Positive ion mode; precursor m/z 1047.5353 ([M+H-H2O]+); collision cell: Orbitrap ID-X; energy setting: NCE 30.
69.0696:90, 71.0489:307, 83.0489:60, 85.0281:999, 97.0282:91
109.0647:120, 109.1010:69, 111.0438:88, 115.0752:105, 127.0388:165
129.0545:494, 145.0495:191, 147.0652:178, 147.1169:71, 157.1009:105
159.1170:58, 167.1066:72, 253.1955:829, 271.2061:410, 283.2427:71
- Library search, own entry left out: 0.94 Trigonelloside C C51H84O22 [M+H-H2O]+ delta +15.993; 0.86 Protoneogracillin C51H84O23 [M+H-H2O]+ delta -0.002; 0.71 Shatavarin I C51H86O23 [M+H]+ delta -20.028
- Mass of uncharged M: 1064.5403
- Molecular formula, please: C51H84O23
- Assign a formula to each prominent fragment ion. 147.0652 C6H11O4+; 145.0495 C6H9O4+; 129.0545 C6H9O3+; 85.0281 C4H5O2+; 71.0489 C4H7O+
- Which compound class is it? Lipids and lipid-like molecules > Steroids and steroid derivatives > Steroidal glycosides
- Structural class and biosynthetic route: Terpenoids > Steroids
- Functional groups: alcohol; glycoside; steroid-type tetracycle
- Assigned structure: CC(CCC1(O)OC2CC3C4CC=C5CC(OC6OC(CO)C(OC7OC(CO)C(O)C(O)C7O)C(O)C6OC6OC(C)C(O)C(O)C6O)CCC5(C)C4CCC3(C)C2C1C)COC1OC(CO)C(O)C(O)C1O
- Known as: Protodeltonin
- Which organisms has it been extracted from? Balanites aegyptiaca, Trigonella foenum-graecum and others
